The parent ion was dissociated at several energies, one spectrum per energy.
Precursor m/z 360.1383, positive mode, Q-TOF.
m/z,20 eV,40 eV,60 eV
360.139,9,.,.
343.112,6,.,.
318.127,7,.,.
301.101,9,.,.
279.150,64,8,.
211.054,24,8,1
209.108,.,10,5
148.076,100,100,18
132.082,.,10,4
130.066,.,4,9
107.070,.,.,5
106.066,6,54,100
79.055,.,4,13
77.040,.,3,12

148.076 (C9H10NO+) dominates at low energy and 106.066 (C7H8N+) at high energy.
Adduct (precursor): [M+H]+
Write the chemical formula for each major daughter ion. 279.150 C18H19N2O+, 148.076 C9H10NO+, 106.066 C7H8N+, 79.055 C6H7+, 77.040 C6H5+
What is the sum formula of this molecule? C18H21N3O3S
Output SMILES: CC(=O)Nc1cccc(CN2CCCc3ccc(S(N)(=O)=O)cc32)c1
